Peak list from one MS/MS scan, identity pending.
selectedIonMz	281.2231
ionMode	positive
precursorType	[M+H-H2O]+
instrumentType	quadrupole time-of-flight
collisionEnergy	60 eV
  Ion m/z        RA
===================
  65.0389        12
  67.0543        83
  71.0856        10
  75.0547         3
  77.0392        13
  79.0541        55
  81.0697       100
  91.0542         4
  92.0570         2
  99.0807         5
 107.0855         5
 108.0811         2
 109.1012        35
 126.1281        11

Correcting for [M+H-H2O]+, the parent compound comes out at 281.2231 + 17.0033 = 298.2264 Da.
5 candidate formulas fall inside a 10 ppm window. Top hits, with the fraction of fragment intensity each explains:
C16H30N2O3 +2.5 ppm, 99%
C9H27FN8O2 +7.7 ppm, 9%
C11H28F2N6O -9.6 ppm, 7%
Note: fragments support C16H30N2O3 best. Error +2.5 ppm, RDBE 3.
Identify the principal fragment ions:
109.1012 C8H13+, loss of C8H16N2O2
81.0697 C6H9+, loss of C10H20N2O2
79.0541 C6H7+, loss of C10H22N2O2
67.0543 C5H7+, loss of C11H22N2O2
65.0389 C5H5+, loss of C11H24N2O2
Substructures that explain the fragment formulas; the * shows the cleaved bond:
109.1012 *CC1(*)CCCCCC1
81.0697 *CCCCCC*
Everything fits CC(C)CCC(=O)NCC(=O)NCC1(O)CCCCCC1, a C16H30N2O3 molecule.
